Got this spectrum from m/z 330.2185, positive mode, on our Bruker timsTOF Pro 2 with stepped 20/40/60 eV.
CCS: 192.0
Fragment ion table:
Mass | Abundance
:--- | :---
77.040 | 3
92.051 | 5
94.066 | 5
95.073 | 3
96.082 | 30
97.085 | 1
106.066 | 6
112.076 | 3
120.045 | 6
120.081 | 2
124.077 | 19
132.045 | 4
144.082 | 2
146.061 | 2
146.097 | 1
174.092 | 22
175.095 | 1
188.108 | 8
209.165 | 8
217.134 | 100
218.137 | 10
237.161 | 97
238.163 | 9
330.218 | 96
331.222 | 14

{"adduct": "[M+H]+", "precursor_ion": "C19H28N3O2+", "fragments": "237.161 C13H21N2O2+; 217.134 C13H17N2O+; 96.082 C6H10N+", "formula": "C19H27N3O2", "rdbe": "8", "smiles": "O=C(CN1CCC(C(=O)Nc2ccccc2)CC1)NC1CCCC1"}
